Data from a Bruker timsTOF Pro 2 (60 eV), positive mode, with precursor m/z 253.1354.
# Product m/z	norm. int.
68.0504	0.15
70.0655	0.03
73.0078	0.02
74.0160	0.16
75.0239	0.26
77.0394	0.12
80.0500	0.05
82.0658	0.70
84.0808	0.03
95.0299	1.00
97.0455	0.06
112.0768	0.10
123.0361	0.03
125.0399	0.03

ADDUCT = [M+H]+
NEUTRAL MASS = 252.1274
PRECURSOR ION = C13H18FN2O2+
FRAGMENTS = 112.0768 C6H10NO+, 97.0455 C6H6F+, 95.0299 C6H4F+, 84.0808 C5H10N+, 82.0658 C5H8N+, 80.0500 C5H6N+, 70.0655 C4H8N+, 68.0504 C4H6N+
DIAGNOSTIC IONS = 70.0655 = pyrrolinium (proline/pyrrolidine immonium)
FORMULA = C13H17FN2O2
SMILES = NCC1CCN(C(=O)COc2ccc(F)cc2)C1
NAME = 1-[3-(aminomethyl)pyrrolidin-1-yl]-2-(4-fluorophenoxy)ethan-1-one
